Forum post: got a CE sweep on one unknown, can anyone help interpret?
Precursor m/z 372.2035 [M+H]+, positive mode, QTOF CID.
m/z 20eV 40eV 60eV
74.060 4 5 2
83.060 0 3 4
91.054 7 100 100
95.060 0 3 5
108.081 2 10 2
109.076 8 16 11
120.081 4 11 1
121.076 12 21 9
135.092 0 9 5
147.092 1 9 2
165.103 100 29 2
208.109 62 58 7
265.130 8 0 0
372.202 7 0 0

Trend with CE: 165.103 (C9H13N2O+) dominant early, 91.054 (C7H7+) dominant late.
fragments: 208.109 C10H14N3O2+; 165.103 C9H13N2O+; 121.076 C7H9N2+; 120.081 C8H10N+; 109.076 C6H9N2+; 91.054 C7H7+
formula: C19H25N5O3
smiles: Cn1nccc1C1CC(NC(=O)NCC(=O)NCc2ccccc2)CCO1
